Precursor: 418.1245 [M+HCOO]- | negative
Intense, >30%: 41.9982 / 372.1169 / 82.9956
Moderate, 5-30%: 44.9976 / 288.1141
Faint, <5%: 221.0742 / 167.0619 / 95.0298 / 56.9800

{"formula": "C19H20FN3O2S", "fragments": "372.1169 C19H19FN3O2S-, 82.9956 C4H3S-, 41.9982 CNO-", "diagnostic_ions": "41.9982 = cyanate", "smiles": "O=C(NC1CC2CC1N(C(=O)NCc1cccc(F)c1)C2)c1cccs1", "name": "N-[(3-FLUOROPHENYL)METHYL]-6-(THIOPHENE-2-AMIDO)-2-AZABICYCLO[2.2.1]HEPTANE-2-CARBOXAMIDE", "instrument": "Orbitrap ID-X, MSn scans merged into one pseudo-MS2", "collision_energy": "NCE 15/20/40/60 merged"}
